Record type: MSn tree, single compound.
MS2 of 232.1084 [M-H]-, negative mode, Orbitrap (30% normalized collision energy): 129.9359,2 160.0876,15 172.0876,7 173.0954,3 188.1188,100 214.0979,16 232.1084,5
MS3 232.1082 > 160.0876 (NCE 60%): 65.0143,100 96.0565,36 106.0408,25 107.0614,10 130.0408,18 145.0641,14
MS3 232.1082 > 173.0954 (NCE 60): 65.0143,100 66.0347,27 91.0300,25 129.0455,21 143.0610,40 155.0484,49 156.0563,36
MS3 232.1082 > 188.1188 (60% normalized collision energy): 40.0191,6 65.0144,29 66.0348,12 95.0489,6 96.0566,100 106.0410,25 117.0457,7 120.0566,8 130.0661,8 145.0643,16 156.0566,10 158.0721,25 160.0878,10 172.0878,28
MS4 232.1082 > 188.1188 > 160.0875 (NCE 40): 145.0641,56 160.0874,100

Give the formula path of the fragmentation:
C12H14N3O2- -(C3H4O2)-> C9H10N3-
C12H14N3O2- -(C2H3O2)-> C10H11N3-
C12H14N3O2- -(CO2)-> C11H14N3- -(C2H4)-> C9H10N3-
{"formula": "C12H15N3O2", "smiles": "c1(C)cc2nc(C)c(CCC(=O)O)c(C)n2n1"}
